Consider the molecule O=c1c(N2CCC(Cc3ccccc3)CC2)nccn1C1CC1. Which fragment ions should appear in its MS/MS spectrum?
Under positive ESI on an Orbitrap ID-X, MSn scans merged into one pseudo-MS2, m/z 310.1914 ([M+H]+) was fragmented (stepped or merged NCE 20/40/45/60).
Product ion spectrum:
moz <- c(310.1915, 282.1966, 164.0818, 91.0541, 117.0697, 152.0817, 65.0385, 115.0541, 96.0555, 254.1655, 41.0386, 150.1024, 120.0555, 136.0868, 131.0853, 129.0697)
i <- c(999, 332, 291, 171, 127, 81, 79, 55, 33, 33, 32, 27, 27, 24, 22, 21)
annotation <- c("C19H24N3O+", "C18H24N3+", "C8H10N3O+", "C7H7+", "C9H9+", "C7H10N3O+", "C5H5+", "C9H7+", "C4H6N3+", "C16H20N3+", "C3H5+", "C8H12N3+", "C6H6N3+", "C7H10N3+", "C10H11+", "C10H9+")
